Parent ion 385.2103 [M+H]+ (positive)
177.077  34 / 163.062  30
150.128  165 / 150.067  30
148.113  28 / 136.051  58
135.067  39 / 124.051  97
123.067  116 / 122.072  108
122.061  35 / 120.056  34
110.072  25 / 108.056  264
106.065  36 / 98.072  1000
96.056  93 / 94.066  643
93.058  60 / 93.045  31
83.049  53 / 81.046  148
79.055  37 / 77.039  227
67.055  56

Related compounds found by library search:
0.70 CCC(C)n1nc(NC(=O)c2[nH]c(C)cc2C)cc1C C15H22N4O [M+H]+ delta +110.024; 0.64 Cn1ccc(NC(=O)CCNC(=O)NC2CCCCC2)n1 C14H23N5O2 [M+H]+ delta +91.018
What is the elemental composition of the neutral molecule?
C18H24N8O2
MS2 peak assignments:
108.056 C5H6N3+, 98.072 C4H8N3+, 81.046 C4H5N2+
Which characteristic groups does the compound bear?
amide; pyrazole
Proposed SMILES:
CC(C)Cn1nnc2c1CC(c1nc(CC(=O)Nc3ccn(C)n3)no1)CC2
MS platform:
Bruker timsTOF Pro 2
CE:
60 eV
Collision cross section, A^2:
185.5
